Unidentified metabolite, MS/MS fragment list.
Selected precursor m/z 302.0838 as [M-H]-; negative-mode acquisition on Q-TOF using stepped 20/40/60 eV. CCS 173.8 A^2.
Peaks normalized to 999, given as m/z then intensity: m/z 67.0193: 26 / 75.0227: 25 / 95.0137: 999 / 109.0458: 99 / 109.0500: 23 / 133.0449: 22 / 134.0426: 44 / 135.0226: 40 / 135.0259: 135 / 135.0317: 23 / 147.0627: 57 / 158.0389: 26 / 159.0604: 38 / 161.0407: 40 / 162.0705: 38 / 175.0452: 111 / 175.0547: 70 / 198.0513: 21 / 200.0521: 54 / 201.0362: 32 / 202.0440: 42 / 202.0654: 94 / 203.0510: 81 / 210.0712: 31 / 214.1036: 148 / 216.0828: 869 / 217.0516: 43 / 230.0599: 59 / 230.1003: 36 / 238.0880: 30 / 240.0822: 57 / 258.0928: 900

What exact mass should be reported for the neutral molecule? 303.0907. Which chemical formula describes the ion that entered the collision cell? C16H13FNO4-. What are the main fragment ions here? 258.0928 C15H13FNO2-; 216.0828 C13H11FNO-; 95.0137 C5H3O2-. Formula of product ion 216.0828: C13H11FNO-. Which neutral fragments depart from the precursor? CO2 (carbon dioxide) to 258.0928. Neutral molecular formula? C16H14FNO4. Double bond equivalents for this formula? 10. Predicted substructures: carboxylic acid, amide, benzene ring, furan, aryl fluoride. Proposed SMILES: o1c(C(=O)O)ccc1C(=O)N(Cc1cccc(F)c1)C1CC1.
